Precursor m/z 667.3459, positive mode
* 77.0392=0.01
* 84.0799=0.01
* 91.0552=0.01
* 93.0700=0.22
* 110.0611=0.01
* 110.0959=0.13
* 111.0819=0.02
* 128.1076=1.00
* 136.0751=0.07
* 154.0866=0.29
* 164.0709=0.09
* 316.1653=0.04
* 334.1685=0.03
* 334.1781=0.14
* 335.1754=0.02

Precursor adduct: [2M+H]+. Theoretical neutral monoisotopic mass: 333.1689. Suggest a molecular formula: C17H23N3O4. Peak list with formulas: 154.0866 C8H12NO2+, 128.1076 C7H14NO+, 93.0700 C7H9+. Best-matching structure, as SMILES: NC(=O)COc1cccc(CNC(=O)N2C3CCC2CC(O)C3)c1. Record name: N-{[3-(carbamoylmethoxy)phenyl]methyl}-3-hydroxy-8-azabicyclo[3.2.1]octane-8-carboxamide. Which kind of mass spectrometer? Bruker timsTOF Pro 2. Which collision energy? 60 eV. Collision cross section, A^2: 243.5.
